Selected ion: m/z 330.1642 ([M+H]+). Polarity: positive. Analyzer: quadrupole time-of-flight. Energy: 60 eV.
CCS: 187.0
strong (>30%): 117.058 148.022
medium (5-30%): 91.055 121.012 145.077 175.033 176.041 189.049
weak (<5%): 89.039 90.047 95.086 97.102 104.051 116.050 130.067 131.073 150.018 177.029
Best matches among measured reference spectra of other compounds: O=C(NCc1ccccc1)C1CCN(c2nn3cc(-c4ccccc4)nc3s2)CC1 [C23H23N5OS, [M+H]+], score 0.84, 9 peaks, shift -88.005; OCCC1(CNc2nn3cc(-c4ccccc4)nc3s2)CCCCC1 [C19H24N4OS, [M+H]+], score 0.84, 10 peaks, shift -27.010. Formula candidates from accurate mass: C18H23N3OS (+2.2 ppm), C12H26Cl2FN5 (+6.1 ppm), C11H28N3O4PS (+9.4 ppm); 39 CHNOPSFCl formulas within 10 ppm. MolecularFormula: C18H23N3OS. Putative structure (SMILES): c1cccc(-c2c[nH]c(SCC(=O)NC3CCCCC3C)n2)c1.
